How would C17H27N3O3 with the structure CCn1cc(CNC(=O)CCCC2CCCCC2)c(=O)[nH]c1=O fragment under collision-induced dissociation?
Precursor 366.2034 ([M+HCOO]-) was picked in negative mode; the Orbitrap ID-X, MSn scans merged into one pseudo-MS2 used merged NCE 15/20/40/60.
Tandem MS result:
[320.1979, 100][C17H26N3O3-]  [277.1920, 83]  [96.0455, 66][C5H6NO-]  [81.0220, 9]  [68.0505, 3][C4H6N-]  [65.9985, 8]  [44.9980, 6]  [41.9984, 49][CNO-]
